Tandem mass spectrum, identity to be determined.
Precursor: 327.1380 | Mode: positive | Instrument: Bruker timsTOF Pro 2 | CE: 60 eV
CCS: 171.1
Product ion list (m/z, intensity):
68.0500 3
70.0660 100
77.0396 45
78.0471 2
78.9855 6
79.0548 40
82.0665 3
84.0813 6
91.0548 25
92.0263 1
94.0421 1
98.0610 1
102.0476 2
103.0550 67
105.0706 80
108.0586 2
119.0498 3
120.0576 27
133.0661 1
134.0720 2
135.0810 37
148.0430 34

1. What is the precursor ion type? [M+H]+
2. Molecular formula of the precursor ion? C15H23N2O4S+
3. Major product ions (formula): 148.0430 C5H10NO2S+; 135.0810 C9H11O+; 120.0576 C8H8O+; 105.0706 C8H9+; 103.0550 C8H7+; 79.0548 C6H7+; 77.0396 C6H5+; 70.0660 C4H8N+
4. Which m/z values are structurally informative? 91.0548 = benzyl/tropylium, 77.0396 = phenyl, 70.0660 = pyrrolinium (proline/pyrrolidine immonium)
5. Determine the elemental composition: C15H22N2O4S
6. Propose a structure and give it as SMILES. COc1ccc(CCNC(=O)C2CCCN2S(C)(=O)=O)cc1
